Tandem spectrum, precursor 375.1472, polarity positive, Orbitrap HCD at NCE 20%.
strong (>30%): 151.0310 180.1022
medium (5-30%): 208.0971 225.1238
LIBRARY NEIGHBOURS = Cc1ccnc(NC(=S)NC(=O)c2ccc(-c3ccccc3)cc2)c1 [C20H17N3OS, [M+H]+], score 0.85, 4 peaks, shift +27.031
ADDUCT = [M+H]+
FORMULA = C20H23ClN2O3
SMILES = CC(C(=O)NC1CCc2cc(Cl)ccc21)N1C(=O)C2CCCCC2C1=O
